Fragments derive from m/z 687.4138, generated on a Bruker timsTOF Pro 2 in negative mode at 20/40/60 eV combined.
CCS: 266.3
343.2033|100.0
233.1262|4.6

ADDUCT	[2M-H]-
FORMULA	C20H28N2O3
FRAGMENTS	343.2033 C20H27N2O3-
SMILES	C1CC(NC(=O)C2CCCCC2)CCN1C(=O)c1cc(C)ccc1O
NAME	N-[1-(2-hydroxy-5-methylbenzoyl)piperidin-4-yl]cyclohexanecarboxamide
